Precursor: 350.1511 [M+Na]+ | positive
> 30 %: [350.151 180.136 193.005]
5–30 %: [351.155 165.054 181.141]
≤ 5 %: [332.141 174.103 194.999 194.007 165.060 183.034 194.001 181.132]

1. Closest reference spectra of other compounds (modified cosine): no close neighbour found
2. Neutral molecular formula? C15H25N3O3S
3. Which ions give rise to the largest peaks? 332.141 C15H23N3NaO2S+; 180.136 C9H19NNaO+
4. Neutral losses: H2O (water) to 332.141
5. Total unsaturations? 5
6. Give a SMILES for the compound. COCc1csc(NC(=O)N(C)CC2(O)CCCCCC2)n1
7. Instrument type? Bruker timsTOF Pro 2
8. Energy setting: stepped 20/40/60 eV
9. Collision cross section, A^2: 185.4
